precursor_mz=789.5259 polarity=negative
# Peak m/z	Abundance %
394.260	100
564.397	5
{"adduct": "[2M-H]-", "formula": "C23H33N5O", "instrument": "Bruker timsTOF Pro 2", "collision_energy": "20 eV", "ccs": "285.0"}
